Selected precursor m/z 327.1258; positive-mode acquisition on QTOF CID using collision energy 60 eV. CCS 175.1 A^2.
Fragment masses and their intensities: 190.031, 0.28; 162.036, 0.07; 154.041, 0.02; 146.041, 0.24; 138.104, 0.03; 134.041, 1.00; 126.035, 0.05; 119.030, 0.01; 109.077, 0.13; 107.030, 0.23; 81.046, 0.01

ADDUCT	[M+H]+
NEUTRAL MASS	326.1179
PRECURSOR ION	C17H16FN4O2+
FRAGMENTS	190.031 C10H5FNO2+; 162.036 C9H5FNO+; 146.041 C9H5FN+; 134.041 C8H5FN+
FORMULA	C17H15FN4O2
RDBE	12
GROUPS	amide; benzene ring; pyridine; pyrrolidine; imidazole; aryl fluoride
SMILES	O=C(c1cc2cc(F)ccc2nc1O)N1CCC(c2ncc[nH]2)C1
